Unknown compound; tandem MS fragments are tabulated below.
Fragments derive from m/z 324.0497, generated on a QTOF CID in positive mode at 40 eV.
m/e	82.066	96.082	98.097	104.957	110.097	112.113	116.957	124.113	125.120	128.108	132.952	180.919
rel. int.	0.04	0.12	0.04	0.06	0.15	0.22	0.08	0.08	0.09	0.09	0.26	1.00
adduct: [M+H]+
neutral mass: 323.0417
precursor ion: C12H19ClNO3S2+
fragments: 180.919 C4H2ClO2S2+, 112.113 C7H14N+, 110.097 C7H12N+
formula: C12H18ClNO3S2
rdbe: 4
groups: alcohol, sulfonamide, thiophene, aryl chloride
smiles: C1CCC(CCO)CCN1S(=O)(=O)c1sccc1Cl
